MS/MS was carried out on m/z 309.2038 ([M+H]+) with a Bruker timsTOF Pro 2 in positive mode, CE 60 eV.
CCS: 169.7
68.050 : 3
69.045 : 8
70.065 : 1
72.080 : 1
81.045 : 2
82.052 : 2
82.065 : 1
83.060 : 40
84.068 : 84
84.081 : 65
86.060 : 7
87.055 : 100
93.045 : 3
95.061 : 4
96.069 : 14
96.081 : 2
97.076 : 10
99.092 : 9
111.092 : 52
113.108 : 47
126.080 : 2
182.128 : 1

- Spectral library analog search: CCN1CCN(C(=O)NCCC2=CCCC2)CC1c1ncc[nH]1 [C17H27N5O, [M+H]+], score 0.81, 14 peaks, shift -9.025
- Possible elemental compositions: C16H27F3O2 (+0.7 ppm), C14H24N6O2 (+1.5 ppm), C11H25FN6O3 (-2.2 ppm), C13H29ClN4O2 (-4.5 ppm); 17 CHNOPSFCl formulas within 10 ppm
- Formula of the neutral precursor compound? C14H24N6O2
- Which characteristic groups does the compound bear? amide; tertiary amine; urea; piperazine; imidazole
- Which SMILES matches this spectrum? CCN1CCN(C(=O)NCCNC(C)=O)CC1c1ncc[nH]1
